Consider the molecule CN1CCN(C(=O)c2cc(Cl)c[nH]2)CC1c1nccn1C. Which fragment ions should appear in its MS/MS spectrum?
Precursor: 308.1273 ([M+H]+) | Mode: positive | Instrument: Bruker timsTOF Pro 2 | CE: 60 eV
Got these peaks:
up to 5%: 82.053 [C4H6N2+],196.065 [C9H11ClN3+]. 5 to 30%: 97.076 [C5H9N2+],98.084 [C5H10N2+],99.995 [C4H3ClN+],127.990 [C5H3ClNO+]. over 30%: 70.066 [C4H8N+],83.061 [C4H7N2+],84.068 [C4H8N2+],99.092 [C5H11N2+].
